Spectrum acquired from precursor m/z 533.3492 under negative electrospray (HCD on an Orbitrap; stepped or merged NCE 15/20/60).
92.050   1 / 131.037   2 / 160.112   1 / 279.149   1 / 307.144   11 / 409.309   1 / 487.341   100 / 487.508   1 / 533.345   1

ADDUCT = [M+HCOO]-
CANDIDATE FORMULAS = C30H48O5 (+1.7 ppm), C24H41FN10 (+2.1 ppm), C28H53FOS2 (-2.4 ppm), C21H45FN10S (-4.8 ppm); 26 CHNOPSFCl formulas within 5 ppm
FORMULA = C30H48O5
PRECURSOR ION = C31H49O7-
NAME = Asiatic acid
SMILES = CC1CCC2(C(=O)O)CCC3(C)C(=CCC4C5(C)CC(O)C(O)C(C)(CO)C5CCC43C)C2C1C
